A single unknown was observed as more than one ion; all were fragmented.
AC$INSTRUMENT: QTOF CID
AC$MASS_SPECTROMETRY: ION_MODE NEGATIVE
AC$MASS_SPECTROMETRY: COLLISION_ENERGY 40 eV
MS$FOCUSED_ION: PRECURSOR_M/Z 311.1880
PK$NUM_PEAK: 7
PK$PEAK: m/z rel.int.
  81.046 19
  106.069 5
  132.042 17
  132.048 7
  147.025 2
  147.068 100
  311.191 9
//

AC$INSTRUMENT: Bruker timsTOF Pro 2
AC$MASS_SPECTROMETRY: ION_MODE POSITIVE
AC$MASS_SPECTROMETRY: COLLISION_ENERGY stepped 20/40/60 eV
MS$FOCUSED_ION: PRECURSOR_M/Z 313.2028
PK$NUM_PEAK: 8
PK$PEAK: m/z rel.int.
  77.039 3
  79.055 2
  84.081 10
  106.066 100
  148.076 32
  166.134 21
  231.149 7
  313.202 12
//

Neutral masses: 312.1953 from 311.1880 as [M-H]-; 312.1955 from 313.2028 as [M+H]+.
formula: C18H24N4O
fragments: from the [M+H]+ precursor, 231.149 C14H19N2O+; 166.134 C9H16N3+; 148.076 C9H10NO+; 106.066 C7H8N+; 84.081 C5H10N+
smiles: CC(=O)Nc1ccc(CN2CCCC(n3cc(C)cn3)C2)cc1
